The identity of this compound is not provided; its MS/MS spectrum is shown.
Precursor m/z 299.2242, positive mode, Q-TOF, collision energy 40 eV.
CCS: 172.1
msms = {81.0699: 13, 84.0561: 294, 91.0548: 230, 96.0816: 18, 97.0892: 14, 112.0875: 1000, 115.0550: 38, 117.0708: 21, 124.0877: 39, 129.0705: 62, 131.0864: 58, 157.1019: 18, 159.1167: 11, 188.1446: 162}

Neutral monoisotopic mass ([M+H]+): 299.2242 - 1.0073 = 298.2169 Da
Note: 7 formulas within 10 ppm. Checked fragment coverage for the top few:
C15H27FN4O +0.1 ppm, 81%
C18H26N4 +3.9 ppm, 99%
C8H24F2N10 +5.3 ppm, 17%
C15H30N4S -7.4 ppm, 81%
Scoring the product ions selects C18H26N4 (mass error +3.9 ppm, RDBE 8).
What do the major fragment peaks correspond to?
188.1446 C13H18N+, loss of C5H9N3
129.0705 C10H9+, loss of C8H18N4
112.0875 C5H10N3+, loss of C13H17N
91.0548 C7H7+, loss of C11H20N4; benzyl/tropylium
84.0561 C3H6N3+, loss of C15H21N
Match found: C18H26N4 / CCn1c(C)nnc1CNC1CCCC1Cc1ccccc1
